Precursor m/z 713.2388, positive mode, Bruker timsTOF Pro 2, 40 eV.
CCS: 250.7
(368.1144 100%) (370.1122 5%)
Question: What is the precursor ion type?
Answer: [2M+Na]+
Question: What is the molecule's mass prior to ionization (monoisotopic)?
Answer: 345.1244
Question: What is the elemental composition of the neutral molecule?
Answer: C18H20ClN3O2
